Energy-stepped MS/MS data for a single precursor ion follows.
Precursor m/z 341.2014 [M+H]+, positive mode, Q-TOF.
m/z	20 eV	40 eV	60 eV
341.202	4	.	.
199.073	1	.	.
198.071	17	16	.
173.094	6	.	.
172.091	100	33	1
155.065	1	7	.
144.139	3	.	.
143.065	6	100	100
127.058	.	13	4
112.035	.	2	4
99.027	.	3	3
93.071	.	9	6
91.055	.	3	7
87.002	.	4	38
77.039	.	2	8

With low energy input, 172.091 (C7H14N3S+) is the prominent product ion; with high energy input, 143.065 (C6H11N2S+) is.
Q: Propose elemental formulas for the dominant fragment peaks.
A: 198.071 C8H12N3OS+, 172.091 C7H14N3S+, 143.065 C6H11N2S+, 87.002 C2H3N2S+
Q: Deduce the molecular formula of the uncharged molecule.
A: C16H28N4O2S
Q: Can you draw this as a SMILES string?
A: CC1CC(CNC(=O)NCc2nnc(C(C)(C)C)s2)CC(C)O1
